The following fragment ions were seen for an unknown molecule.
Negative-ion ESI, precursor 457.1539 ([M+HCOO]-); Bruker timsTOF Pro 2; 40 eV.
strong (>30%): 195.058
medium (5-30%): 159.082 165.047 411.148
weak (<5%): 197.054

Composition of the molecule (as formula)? C23H25ClN2O3. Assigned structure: CN1C(=O)CCc2cc(C(=O)NCC3(c4ccc(Cl)cc4)CCOCC3)ccc21.
